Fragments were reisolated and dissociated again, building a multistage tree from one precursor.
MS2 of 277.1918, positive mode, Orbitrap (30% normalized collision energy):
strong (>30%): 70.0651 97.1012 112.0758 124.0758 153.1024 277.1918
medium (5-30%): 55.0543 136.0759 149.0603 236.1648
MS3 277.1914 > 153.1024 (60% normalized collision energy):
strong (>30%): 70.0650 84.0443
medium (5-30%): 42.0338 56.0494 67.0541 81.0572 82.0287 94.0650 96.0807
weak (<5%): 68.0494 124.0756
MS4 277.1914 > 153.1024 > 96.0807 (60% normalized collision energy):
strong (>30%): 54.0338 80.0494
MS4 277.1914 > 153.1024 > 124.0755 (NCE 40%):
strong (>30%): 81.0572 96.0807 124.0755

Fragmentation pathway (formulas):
C16H25N2O2+ -(C8H12O)-> C8H13N2O+ -(C2H3NO)-> C6H10N+
C16H25N2O2+ -(C8H12O)-> C8H13N2O+ -(CH3N)-> C7H10NO+
So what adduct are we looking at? [M+H]+
Proposed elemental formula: C16H24N2O2
Annotated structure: C1CCN(C(=O)C2CCCCCC2)C1c1cc(C)no1
